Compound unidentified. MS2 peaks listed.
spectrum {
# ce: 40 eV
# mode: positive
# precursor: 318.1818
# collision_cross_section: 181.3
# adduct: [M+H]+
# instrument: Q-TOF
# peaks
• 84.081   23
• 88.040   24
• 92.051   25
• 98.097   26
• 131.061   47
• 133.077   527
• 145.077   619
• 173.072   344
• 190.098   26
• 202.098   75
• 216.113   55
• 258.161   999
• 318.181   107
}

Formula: C17H23N3O3
Smiles: COC(=O)C(CC(C)C)NC(=O)Cn1c(C)nc2ccccc21
